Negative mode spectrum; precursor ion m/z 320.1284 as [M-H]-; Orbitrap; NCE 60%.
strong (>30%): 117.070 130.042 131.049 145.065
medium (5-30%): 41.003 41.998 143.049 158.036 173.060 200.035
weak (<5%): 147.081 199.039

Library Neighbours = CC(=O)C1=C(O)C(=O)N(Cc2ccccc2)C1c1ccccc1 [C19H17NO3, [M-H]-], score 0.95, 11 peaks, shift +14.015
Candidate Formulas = C15H20ClN5O (+0.1 ppm), C8H19F4N7S (-0.6 ppm), C10H17F2N7O3 (-1.3 ppm), C20H19NO3 (-2.5 ppm); 20 CHNOPSFCl formulas within 5 ppm
Formula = C20H19NO3
Fragments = 145.065 C10H9O-; 130.042 C9H6O-; 117.070 C9H9-
Diagnostic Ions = 41.998 = cyanate
Smiles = CC(=O)C1=C(O)C(=O)N(C(C)c2ccccc2)C1c1ccccc1
